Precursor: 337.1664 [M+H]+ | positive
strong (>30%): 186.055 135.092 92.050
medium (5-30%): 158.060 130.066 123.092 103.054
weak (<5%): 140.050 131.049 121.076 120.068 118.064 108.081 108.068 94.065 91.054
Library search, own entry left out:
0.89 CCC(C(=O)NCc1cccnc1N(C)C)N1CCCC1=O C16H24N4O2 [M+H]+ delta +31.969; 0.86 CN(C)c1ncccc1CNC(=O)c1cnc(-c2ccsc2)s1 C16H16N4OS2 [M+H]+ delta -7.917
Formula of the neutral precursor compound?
C19H20N4O2
Fragmentation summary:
186.055 C11H8NO2+, 158.060 C10H8NO+, 135.092 C8H11N2+, 123.092 C7H11N2+, 92.050 C6H6N+
Elucidated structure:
Cc1nc(-c2ccco2)ccc1C(=O)NCc1cccnc1N(C)C
MS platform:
Bruker timsTOF Pro 2
Which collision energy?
40 eV
CCS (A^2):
184.9
